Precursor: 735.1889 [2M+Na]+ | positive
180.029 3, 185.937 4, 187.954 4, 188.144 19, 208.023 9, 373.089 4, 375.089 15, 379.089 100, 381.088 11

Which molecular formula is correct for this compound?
C19H17FN2O2S
What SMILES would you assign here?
CCc1ccc(NC(=O)Cn2c(-c3cccc(F)c3)csc2=O)cc1
Substance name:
N-(4-ethylphenyl)-2-[4-(3-fluorophenyl)-2-oxo-2,3-dihydro-1,3-thiazol-3-yl]acetamide
Which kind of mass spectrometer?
Bruker timsTOF Pro 2
CE:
60 eV
CCS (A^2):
261.4
